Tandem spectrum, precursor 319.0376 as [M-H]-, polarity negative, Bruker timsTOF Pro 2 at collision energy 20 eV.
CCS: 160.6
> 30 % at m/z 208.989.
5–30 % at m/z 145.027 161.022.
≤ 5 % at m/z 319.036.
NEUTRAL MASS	320.0442
CANDIDATE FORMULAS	C9H12F4N2O4S (-1.6 ppm), C12H11F3N2O3S (+2.0 ppm), C11H14Cl2F4N2 (-6.7 ppm), C14H10ClFN4O2 (-8.6 ppm), C6H12Cl2F2N8O (-9.5 ppm); 94 CHNOPSFCl formulas within 10 ppm
FORMULA	C12H11F3N2O3S
SMILES	Cc1noc(C)c1NS(=O)(=O)c1ccc(C(F)(F)F)cc1
NAME	N-(3,5-dimethyl-1,2-oxazol-4-yl)-4-(trifluoromethyl)benzene-1-sulfonamide
